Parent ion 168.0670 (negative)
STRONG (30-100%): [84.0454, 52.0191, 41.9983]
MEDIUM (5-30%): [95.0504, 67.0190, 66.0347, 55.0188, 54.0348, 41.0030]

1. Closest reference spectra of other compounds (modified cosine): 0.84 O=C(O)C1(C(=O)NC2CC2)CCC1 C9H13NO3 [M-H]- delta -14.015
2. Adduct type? [M-H]-
3. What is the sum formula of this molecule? C8H11NO3
4. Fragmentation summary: 95.0504 C6H7O-, 84.0454 C4H6NO-, 67.0190 C4H3O-, 66.0347 C4H4N-, 55.0188 C3H3O-, 54.0348 C3H4N-, 52.0191 C3H2N-, 41.9983 CNO-
5. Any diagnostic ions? 41.9983 = cyanate
6. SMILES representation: O=C(O)C1(C(=O)NC2CC2)CC1
7. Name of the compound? 1-(cyclopropylcarbamoyl)cyclopropane-1-carboxylic acid
8. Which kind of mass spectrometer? Orbitrap ID-X
9. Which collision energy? NCE 60%
